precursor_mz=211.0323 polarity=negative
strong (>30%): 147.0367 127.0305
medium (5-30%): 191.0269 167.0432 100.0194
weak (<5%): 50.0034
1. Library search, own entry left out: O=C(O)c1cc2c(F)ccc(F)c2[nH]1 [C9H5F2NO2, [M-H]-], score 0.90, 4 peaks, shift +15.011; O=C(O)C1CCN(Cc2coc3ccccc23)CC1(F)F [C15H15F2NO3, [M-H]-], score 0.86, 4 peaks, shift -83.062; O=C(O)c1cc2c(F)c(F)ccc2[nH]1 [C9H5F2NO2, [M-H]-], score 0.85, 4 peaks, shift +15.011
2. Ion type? [M-H]-
3. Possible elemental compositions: C9H6F2N2O2 (-0.7 ppm), C14H9Cl (+1.4 ppm), C10H10FO2P (-3.2 ppm), C6H13ClN2O2S (+4.5 ppm); 7 CHNOPSFCl formulas within 5 ppm
4. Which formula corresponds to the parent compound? C9H6F2N2O2
5. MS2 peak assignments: 147.0367 C8H4FN2-; 127.0305 C8H3N2-; 100.0194 C7H2N-
6. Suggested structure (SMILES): FC(F)c1nc2ccc(C(=O)O)cc2[nH]1
7. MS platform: Orbitrap ID-X
8. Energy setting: NCE 60
